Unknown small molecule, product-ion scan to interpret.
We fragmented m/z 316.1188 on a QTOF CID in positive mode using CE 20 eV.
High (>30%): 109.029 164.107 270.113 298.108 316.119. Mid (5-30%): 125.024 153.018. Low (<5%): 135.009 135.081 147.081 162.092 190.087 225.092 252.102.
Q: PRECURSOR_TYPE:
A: [M+H]+
Q: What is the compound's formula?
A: C17H17NO5
Q: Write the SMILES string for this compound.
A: c12ccc(OC)cc1CN(C(=O)c1ccoc1CC(=O)O)CC2
Q: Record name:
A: 2-[3-(7-methoxy-1,2,3,4-tetrahydroisoquinoline-2-carbonyl)furan-2-yl]acetic acid
